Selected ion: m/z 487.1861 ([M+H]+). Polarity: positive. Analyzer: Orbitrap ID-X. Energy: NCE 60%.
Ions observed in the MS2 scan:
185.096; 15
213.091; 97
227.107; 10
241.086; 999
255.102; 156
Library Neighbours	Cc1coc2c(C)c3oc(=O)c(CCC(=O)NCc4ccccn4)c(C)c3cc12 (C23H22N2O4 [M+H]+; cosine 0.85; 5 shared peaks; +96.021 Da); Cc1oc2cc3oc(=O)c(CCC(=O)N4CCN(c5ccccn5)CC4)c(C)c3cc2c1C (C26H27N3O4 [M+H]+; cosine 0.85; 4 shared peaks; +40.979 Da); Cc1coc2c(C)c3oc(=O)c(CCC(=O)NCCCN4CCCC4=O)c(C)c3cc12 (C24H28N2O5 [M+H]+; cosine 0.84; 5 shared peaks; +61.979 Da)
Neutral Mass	486.1791
Candidate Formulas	C28H26N2O6 (-0.5 ppm), C17H28F6N2O7 (-2.6 ppm), C19H35ClN2O8S (-3.0 ppm), C20H30F4N2O5S (-4.8 ppm); 163 CHNOPSFCl formulas within 5 ppm
Formula	C28H26N2O6
Rdbe	17
Groups	carboxylic acid, amide, benzene ring, indole, furan
Smiles	Cc1oc2cc3oc(=O)c(CCC(=O)NC(Cc4c[nH]c5ccccc45)C(=O)O)c(C)c3cc2c1C
Name	EiM07-28450
